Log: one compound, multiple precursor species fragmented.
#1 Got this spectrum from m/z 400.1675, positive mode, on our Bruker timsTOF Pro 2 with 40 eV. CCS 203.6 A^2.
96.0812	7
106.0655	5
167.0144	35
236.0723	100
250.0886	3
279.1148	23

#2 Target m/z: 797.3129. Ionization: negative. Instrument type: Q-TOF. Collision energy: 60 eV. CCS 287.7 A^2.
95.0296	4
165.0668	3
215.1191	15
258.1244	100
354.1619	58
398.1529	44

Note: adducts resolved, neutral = 399.1602 from 400.1675 as [M+H]+; 399.1601 from 797.3129 as [2M-H]-.
What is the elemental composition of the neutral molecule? C21H22FN3O4. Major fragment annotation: from the [M+H]+ precursor, 279.1148 C14H16FN2O3+; 236.0723 C12H11FNO3+; 167.0144 C8H4FO3+; 106.0655 C7H8N+; 96.0812 C6H10N+. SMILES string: O=C(CN1CCC(NC(=O)c2ccc(C(=O)O)cc2F)CC1)Nc1ccccc1.
